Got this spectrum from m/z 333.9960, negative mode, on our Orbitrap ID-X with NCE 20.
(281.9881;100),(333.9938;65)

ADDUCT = [M-H]-
NEUTRAL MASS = 335.0028
FORMULA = C15H8Cl2FN3O
CLASS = Phenylhydrazines
SMILES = c1cc(C(=O)C(C#N)=NNc2ccc(F)c(Cl)c2)ccc1Cl
NAME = SC99
